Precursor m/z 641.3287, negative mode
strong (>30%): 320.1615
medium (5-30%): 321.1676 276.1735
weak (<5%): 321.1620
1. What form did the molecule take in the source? [2M-H]-
2. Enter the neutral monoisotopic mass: 321.1689
3. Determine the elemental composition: C16H23N3O4
4. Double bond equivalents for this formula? 7
5. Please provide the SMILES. CCOC1CC(NC(=O)c2cc(C3CC3)[nH]n2)(C(=O)O)C1(C)C
6. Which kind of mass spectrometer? Bruker timsTOF Pro 2
7. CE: 20 eV
8. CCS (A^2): 280.4
